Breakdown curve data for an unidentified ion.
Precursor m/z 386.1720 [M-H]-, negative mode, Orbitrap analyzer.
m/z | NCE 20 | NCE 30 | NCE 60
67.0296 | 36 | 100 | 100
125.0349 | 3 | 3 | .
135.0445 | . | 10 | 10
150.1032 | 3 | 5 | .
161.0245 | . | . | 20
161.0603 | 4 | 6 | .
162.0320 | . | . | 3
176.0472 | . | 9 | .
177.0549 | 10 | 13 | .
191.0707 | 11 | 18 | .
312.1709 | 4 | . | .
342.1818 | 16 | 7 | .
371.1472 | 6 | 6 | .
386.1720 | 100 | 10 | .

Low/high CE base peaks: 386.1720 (C20H24N3O5-) / 67.0296 (C3H3N2-).
State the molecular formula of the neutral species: C20H25N3O5. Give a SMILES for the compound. COc1cccc(CCC(=O)N2CCC(n3cc(C(=O)O)cn3)CC2)c1OC.
